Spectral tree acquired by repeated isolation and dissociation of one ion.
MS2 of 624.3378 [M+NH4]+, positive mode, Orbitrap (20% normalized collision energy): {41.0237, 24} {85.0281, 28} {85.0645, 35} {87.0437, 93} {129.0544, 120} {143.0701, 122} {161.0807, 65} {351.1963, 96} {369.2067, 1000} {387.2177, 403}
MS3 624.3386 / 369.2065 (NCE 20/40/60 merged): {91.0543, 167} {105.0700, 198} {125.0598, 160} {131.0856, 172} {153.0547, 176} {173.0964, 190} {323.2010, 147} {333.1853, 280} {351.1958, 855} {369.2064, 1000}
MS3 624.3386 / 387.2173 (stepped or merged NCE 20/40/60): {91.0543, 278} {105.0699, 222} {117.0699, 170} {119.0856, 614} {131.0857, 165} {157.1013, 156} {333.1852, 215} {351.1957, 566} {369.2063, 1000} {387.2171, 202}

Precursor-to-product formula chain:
C32H50NO11+, minus C9H21NO7 gives C23H29O4+
C32H50NO11+, minus C9H19NO6 gives C23H31O5+
Q: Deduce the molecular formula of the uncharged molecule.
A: C32H46O11
Q: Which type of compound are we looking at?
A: Lipids and lipid-like molecules > Steroids and steroid derivatives > Steroidal glycosides
Q: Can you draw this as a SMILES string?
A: COC1C(O)C(C)OC(OC2C=C3C(OC(C)=O)CC4(O)C(CCC5(C)C(C6=CC(=O)OC6)CCC54O)C3(C)CC2)C1O
